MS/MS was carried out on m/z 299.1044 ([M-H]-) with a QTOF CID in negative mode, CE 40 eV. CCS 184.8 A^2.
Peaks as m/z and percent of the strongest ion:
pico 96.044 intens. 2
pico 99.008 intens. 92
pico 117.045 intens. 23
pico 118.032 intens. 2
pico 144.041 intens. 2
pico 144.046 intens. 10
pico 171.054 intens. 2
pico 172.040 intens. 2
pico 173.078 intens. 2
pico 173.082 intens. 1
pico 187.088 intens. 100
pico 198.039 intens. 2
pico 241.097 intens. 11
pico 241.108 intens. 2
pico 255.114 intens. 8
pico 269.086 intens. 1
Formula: C16H16N2O4
Annotation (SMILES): Cc1nc(-c2cccc(N3CC(C(=O)O)CC3=O)c2)oc1C
